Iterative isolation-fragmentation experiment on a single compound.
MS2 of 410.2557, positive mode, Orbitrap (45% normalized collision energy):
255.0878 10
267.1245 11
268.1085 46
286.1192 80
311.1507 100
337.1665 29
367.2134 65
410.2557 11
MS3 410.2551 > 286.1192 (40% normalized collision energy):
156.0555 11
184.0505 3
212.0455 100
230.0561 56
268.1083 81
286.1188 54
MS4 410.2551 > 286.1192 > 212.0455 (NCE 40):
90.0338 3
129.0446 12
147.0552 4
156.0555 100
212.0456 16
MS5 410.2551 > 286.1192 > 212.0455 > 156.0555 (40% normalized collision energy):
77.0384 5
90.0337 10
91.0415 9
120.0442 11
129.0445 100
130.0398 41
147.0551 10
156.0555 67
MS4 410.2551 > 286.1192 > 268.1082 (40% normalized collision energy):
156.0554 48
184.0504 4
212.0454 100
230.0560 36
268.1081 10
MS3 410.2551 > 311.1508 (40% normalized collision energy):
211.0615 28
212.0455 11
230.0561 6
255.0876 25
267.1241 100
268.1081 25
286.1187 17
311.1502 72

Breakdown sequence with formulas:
C23H32N5O2+ -(C5H18NO2)-> C18H14N4+
C23H32N5O2+ -(C6H13N)-> C17H19N4O2+
Question: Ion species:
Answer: [M+H]+
Question: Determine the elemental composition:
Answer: C23H31N5O2
Question: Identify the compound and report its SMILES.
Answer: CC(C)CN1CCN(C(=O)c2cc3c(=O)n(CC(C)C)c4ccccc4n3n2)CC1
Question: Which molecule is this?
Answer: 5-(2-METHYLPROPYL)-2-[4-(2-METHYLPROPYL)PIPERAZINE-1-CARBONYL]-4H,5H-PYRAZOLO[1,5-A]QUINOXALIN-4-ONE
